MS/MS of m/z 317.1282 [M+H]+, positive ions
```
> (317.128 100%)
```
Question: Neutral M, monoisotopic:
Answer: 316.1212
Question: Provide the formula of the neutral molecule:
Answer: C20H16N2O2
Question: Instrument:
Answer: Orbitrap ID-X
Question: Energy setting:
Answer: NCE 20%
